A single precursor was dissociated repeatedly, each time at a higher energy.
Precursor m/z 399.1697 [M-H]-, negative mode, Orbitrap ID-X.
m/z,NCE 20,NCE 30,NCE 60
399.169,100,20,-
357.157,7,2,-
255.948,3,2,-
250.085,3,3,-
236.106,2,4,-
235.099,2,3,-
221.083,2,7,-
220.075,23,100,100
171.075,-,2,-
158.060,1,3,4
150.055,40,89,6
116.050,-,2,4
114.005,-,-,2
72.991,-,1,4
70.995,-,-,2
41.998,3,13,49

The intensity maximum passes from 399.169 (C25H23N2O3-) at low energy to 220.075 (C15H10NO-) at high energy.
1. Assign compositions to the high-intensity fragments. 220.075 C15H10NO-; 150.055 C8H8NO2-; 41.998 CNO-
2. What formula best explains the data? C25H24N2O3
3. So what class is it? Amaryllidaceae alkaloids
4. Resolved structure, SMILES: COc1ccc(C(=O)NCC(c2ccc(OC)cc2)c2c[nH]c3ccccc23)cc1
